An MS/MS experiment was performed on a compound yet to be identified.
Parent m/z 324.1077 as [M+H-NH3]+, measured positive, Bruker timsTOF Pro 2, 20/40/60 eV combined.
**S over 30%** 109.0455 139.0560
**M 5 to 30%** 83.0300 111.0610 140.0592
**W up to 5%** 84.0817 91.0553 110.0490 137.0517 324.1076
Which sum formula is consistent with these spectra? C16H21FN2O3S. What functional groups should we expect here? amide; methoxy; thioether; benzene ring; piperidine; aryl fluoride. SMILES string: COc1ccc(F)cc1CSCC(=O)N1CCCCC1C(N)=O.
